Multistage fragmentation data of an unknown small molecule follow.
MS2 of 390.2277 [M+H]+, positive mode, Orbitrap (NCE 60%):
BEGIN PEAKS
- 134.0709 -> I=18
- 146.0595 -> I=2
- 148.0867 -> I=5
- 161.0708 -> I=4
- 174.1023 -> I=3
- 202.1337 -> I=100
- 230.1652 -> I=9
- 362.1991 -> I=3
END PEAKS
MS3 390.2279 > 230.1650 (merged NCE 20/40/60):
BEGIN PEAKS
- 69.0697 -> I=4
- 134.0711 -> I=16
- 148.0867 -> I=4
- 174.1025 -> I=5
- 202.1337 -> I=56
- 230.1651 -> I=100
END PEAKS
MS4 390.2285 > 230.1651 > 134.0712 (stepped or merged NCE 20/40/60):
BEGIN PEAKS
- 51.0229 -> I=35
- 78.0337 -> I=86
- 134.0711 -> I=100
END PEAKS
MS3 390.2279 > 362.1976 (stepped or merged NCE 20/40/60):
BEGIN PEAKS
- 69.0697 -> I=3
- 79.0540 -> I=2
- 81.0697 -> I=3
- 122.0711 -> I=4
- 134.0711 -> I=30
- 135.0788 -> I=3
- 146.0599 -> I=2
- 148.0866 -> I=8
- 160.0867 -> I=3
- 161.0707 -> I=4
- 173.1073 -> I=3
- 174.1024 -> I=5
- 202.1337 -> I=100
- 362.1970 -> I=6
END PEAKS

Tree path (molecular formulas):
C23H28N5O+ -(C9H8N2O)-> C14H20N3+ -(C7H12)-> C7H8N3+
C23H28N5O+ -(C2H4)-> C21H24N5O+
Question: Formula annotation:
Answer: C23H27N5O
Question: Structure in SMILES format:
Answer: Cc1nc2ccccc2c(=O)n1CC1CCN(c2cc(C3CCC3)ncn2)CC1
